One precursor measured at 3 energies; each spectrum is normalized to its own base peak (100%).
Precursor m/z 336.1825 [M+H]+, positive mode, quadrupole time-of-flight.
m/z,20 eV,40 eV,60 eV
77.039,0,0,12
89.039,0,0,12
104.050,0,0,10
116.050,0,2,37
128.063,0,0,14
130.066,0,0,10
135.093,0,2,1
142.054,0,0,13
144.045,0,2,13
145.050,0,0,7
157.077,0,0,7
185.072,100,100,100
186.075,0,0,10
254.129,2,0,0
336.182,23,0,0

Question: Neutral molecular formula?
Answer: C19H21N5O
Question: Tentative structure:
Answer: Cc1nn(-c2ccccc2)cc1C(=O)N1CCCC1c1cnn(C)c1
